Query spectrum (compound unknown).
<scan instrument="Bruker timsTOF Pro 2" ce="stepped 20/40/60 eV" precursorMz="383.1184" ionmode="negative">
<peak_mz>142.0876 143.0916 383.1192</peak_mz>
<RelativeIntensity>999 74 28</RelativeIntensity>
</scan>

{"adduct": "[M-H]-", "formula": "C18H22ClFN2O4", "groups": "carboxylic acid, urea, benzene ring, piperidine, aryl fluoride, aryl chloride", "smiles": "CC1(C(=O)O)CCN(C(=O)NC2CCOC2c2ccc(Cl)c(F)c2)CC1"}
